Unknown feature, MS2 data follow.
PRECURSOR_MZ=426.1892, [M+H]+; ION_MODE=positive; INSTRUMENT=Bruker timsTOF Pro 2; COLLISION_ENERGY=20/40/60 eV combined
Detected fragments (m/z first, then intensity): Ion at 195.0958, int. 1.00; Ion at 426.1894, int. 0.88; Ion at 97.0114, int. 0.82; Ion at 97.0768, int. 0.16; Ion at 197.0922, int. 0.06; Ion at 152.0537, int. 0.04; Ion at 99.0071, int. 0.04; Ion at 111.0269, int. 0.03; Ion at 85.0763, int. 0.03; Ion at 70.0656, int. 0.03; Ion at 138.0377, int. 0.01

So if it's [M+H]+, the molecule itself is 426.1892 - 1.0073 = 425.1819 Da.
128 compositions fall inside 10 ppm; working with C20H31N3O3S2 (+2.9 ppm; RDBE 7).
Product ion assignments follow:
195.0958 C10H15N2S+, loss of C10H17NO3S
152.0537 C8H10NS+, loss of C12H22N2O3S
111.0269 C6H7S+, loss of C14H25N3O3S
97.0768 C5H9N2+, loss of C15H23NO3S2
97.0114 C5H5S+, loss of C15H27N3O3S
Observed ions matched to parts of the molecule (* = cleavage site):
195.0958 *CN1CCN(Cc2ccsc2)CC1
97.0114 *Cc1ccsc1
Verdict: O=C(CN1CCN(Cc2ccsc2)CC1)N(C1CCCC1)C1CCS(=O)(=O)C1 (formula C20H31N3O3S2).
Positional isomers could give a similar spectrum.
